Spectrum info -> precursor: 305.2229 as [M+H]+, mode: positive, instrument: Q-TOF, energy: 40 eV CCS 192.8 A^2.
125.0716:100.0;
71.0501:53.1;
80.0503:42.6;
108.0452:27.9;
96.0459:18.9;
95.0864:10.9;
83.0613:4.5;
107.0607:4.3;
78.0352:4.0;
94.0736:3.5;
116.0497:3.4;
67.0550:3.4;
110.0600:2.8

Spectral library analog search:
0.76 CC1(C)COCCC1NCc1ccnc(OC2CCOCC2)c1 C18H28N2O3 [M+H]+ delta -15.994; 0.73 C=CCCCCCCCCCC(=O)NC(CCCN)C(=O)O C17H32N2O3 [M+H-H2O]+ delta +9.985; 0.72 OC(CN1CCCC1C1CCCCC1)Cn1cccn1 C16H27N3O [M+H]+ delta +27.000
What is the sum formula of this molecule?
C18H28N2O2
Parent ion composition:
C18H29N2O2+
Can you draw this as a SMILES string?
CC(C)OC1CC(NCc2ccnc(OC3CCCC3)c2)C1
